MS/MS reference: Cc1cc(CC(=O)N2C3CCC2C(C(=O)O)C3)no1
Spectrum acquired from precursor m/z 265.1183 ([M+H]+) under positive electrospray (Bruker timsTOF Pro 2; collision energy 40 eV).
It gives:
150.0557;6 <C8H8NO2+>, 142.0868;30 <C7H12NO2+>, 124.0764;100 <C7H10NO+>, 124.0400;41 <C6H6NO2+>, 107.0497;5 <C7H7O+>, 106.0653;2 <C7H8N+>, 96.0812;11 <C6H10N+>, 96.0450;61 <C5H6NO+>, 81.0703;16 <C6H9+>, 80.0500;42 <C5H6N+>, 79.0550;9 <C6H7+>, 77.0386;6 <C6H5+>
